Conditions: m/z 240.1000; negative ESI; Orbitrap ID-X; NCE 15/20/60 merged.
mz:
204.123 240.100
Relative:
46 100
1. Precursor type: [M+Cl]-
2. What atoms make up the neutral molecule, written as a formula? C9H19NO4
3. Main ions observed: 204.123 C9H18NO4-
4. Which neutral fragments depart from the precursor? ClH (hydrogen chloride) to 204.123
5. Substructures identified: amide, alcohol
6. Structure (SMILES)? OCC(C)(C)C(O)C(=O)NCCCO
